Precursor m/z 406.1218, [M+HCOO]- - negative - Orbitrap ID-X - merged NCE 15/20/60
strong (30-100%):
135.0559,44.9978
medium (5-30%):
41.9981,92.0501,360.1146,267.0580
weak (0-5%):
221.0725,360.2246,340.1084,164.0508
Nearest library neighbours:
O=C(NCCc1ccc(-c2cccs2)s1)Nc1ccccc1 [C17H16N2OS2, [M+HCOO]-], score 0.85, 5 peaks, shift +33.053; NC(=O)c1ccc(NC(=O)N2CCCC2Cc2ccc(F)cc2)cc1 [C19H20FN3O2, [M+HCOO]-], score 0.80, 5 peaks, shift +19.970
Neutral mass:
361.1238
Based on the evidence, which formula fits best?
C18H17F2N3O3
Are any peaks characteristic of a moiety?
41.9981 = cyanate
Compound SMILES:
COc1cc(F)c(C2CNC(=O)C2NC(=O)Nc2ccccc2)c(F)c1
